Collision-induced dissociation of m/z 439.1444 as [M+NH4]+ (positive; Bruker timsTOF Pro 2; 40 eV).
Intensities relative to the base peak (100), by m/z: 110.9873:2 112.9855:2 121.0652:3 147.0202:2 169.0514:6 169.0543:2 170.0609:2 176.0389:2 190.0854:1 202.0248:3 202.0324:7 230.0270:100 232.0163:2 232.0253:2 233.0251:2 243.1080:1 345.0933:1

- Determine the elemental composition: C22H19N3O4S
- Report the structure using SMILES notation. CNC(=O)C1CN(C(=O)c2cccc(NC(=O)c3cccs3)c2)c2ccccc2O1
